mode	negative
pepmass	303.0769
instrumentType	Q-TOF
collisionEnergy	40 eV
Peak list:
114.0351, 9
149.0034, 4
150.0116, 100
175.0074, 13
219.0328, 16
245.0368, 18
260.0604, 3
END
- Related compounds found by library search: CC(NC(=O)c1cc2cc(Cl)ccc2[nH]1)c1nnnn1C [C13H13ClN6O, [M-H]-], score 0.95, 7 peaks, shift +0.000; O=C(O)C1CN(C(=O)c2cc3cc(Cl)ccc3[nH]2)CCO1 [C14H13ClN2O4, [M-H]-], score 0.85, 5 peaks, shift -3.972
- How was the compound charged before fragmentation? [M-H]-
- Top-ranked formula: C13H13ClN6O
- Elemental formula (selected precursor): C13H12ClN6O-
- For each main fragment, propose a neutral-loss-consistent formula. 245.0368 C10H6ClN6-; 219.0328 C11H8ClN2O-; 175.0074 C9H4ClN2-; 150.0116 C8H5ClN-; 149.0034 C8H4ClN-; 114.0351 C8H4N-
- Write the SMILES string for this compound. CC(NC(=O)c1cc2ccc(Cl)cc2[nH]1)c1nnnn1C
